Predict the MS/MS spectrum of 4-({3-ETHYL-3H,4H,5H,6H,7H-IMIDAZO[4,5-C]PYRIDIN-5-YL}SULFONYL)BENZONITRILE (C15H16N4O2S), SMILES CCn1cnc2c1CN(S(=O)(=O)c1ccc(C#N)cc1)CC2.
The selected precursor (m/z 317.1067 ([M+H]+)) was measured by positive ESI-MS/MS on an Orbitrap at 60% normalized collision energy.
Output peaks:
95.060;0.15 / 96.068;0.38 / 109.076;0.03 /
122.083;0.06 / 123.091;1.00 / 124.099;0.28 /
150.102;0.06
